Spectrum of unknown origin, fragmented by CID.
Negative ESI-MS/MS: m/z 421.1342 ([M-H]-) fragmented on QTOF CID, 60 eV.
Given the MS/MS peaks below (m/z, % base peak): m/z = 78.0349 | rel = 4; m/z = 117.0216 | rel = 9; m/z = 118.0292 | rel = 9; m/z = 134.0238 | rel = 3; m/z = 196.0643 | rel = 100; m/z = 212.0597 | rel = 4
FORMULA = C22H22N4O3S
SMILES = c1cc(S(=O)(=O)N2CCN(c3ccccc3)CC2)ccc1NC(=O)c1ccncc1
NAME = N-{4-[(4-phenylpiperazin-1-yl)sulfonyl]phenyl}pyridine-4-carboxamide
